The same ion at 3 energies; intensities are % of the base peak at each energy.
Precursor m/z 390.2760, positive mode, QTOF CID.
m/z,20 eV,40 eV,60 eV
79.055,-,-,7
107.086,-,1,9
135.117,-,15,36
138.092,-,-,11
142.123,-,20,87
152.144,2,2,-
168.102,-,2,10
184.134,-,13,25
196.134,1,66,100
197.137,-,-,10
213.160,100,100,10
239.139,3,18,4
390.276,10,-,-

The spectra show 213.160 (C11H21N2O2+) as the strongest signal at low energy, with 196.134 (C11H18NO2+) taking its place at high energy.
1. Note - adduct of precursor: [M+H]+
2. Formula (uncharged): C22H35N3O3
3. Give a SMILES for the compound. O=C(NCCC(=O)N1CCC2(CCCOC2)C1)NC12CC3CC(CC(C3)C1)C2
